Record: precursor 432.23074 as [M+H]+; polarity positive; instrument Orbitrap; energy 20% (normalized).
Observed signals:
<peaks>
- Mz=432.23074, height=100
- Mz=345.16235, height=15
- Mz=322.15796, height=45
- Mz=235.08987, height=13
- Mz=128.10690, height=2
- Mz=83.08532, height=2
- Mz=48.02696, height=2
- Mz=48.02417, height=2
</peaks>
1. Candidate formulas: C16H36ClFN5O3P (+1.5 ppm), C23H33N3O3S (-1.9 ppm), C23H36ClF2NS (+2.2 ppm), C20H35Cl2N5O (+3.7 ppm); 51 CHNOPSFCl formulas within 5 ppm
2. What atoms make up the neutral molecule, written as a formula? C23H33N3O3S
3. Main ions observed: 345.16235 C19H25N2O2S+, 322.15796 C16H24N3O2S+, 235.08987 C12H15N2OS+
4. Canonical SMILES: CCOc1cccc2sc(N(CCCN3CCOCC3)C(=O)C3CCCCC3)nc12
